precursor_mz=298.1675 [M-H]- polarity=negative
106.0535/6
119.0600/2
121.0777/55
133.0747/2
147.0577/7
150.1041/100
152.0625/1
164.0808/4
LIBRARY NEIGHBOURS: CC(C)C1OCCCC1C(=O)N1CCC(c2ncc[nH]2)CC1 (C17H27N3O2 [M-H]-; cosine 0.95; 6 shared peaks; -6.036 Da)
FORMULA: C16H21N5O
FRAGMENTS: 164.0808 C8H10N3O-, 106.0535 C6H6N2-
SMILES: O=C(C1CCc2cn[nH]c2C1)N1CCC(c2c[nH]cn2)CC1
NAME: 6-[4-(1H-imidazol-4-yl)piperidine-1-carbonyl]-4,5,6,7-tetrahydro-1H-indazole
INSTRUMENT: Bruker timsTOF Pro 2
COLLISION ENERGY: 40 eV
CCS: 169.5
